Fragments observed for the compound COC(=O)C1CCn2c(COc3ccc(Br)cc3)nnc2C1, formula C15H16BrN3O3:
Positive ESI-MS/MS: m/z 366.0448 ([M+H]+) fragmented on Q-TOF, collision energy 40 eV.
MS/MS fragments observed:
strong (>30%): 136.087 195.101
medium (5-30%): 134.072 180.078 194.093
weak (<5%): 270.123
